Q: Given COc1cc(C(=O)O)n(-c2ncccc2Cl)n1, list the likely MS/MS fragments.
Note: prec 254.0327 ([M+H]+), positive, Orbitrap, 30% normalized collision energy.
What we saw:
(236.022 540) [C10H7ClN3O2+]; (220.999 35) [C9H4ClN3O2+]; (210.043 999) [C9H9ClN3O+]; (195.020 796); (193.004 112) [C8H4ClN3O+]; (178.017 25) [C8H5ClN3+]; (167.013 300); (160.051 34) [C8H6N3O+]; (153.022 311); (151.018 50); (150.011 173); (139.018 256); (138.011 79); (130.005 60)
